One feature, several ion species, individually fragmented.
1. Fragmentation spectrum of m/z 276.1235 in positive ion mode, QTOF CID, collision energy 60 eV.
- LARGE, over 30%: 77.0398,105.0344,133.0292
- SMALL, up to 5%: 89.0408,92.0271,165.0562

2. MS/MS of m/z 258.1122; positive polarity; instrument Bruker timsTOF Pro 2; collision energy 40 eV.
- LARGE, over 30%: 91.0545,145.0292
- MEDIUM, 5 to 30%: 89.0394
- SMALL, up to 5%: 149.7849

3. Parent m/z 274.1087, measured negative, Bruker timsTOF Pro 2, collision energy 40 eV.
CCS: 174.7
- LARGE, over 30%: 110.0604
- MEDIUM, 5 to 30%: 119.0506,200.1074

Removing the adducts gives 275.1162 from 276.1235 as [M+H]+, 275.1155 from 258.1122 as [M+H-H2O]+, 275.1160 from 274.1087 as [M-H]-.
formula: C15H17NO4
fragments: from the [M+H]+ precursor, 133.0292 C8H5O2+; 105.0344 C7H5O+; 77.0398 C6H5+
smiles: COc1ccc(CNC(=O)C2CC=CC2)cc1C(=O)O
